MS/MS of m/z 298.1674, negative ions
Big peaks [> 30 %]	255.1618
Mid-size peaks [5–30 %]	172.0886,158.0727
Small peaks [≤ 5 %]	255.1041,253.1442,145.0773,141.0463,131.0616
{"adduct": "[M-H]-", "formula": "C16H21N5O", "groups": "urea, benzene ring, piperidine, pyrimidine", "smiles": "Cc1cccc2c(N3CCCCC3CNC(N)=O)ncnc12", "name": "{[1-(8-methylquinazolin-4-yl)piperidin-2-yl]methyl}urea", "instrument": "Bruker timsTOF Pro 2", "collision_energy": "40 eV", "ccs": "173.8"}
